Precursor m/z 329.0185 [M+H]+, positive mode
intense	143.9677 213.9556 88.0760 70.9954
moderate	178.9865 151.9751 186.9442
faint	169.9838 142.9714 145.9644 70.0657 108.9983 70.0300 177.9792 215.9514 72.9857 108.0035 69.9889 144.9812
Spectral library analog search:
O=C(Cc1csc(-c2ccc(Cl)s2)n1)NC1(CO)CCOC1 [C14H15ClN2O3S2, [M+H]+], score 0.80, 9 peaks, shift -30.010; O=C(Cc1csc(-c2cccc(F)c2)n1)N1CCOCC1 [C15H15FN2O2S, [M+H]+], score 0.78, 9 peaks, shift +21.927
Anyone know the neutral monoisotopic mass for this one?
328.0107
Give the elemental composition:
C13H13ClN2O2S2
Annotated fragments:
213.9556 C8H5ClNS2+; 178.9865 C8H5NS2+; 108.9983 C5H3NS+; 88.0760 C4H10NO+; 70.0657 C4H8N+
Connectivity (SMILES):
O=C(Cc1csc(-c2ccc(Cl)s2)n1)N1CCOCC1
Instrument:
Bruker timsTOF Pro 2
Which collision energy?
60 eV
Collision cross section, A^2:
171.5
